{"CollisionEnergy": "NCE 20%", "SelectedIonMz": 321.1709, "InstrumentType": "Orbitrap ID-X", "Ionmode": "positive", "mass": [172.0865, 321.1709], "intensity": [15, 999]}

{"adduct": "[M+H]+", "formula": "C19H20N4O", "name": "2-[1-(2-Cyclopropylpyrimidin-4-yl)piperidin-3-yl]-1,3-benzoxazole", "smiles": "C1CCN(c2ccnc(C3CC3)n2)CC1c1nc2ccccc2o1"}
